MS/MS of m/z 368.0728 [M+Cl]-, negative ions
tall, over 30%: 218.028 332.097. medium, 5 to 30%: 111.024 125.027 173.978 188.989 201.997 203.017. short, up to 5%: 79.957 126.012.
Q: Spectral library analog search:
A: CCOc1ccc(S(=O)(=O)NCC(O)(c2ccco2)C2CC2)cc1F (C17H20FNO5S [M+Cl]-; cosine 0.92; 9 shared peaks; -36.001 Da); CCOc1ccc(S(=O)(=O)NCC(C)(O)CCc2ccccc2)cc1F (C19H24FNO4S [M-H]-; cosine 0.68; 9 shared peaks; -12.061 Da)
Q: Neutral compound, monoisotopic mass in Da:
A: 333.1046
Q: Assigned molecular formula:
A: C14H20FNO5S
Q: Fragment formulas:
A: 332.097 C14H19FNO5S-, 218.028 C11H8NO2S-
Q: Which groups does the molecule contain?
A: alcohol, sulfonamide, benzene ring, aryl fluoride
Q: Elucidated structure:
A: CCOc1ccc(S(=O)(=O)NCC2(O)CCOCC2)cc1F
Q: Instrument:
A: Orbitrap ID-X
Q: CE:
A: stepped or merged NCE 15/20/60
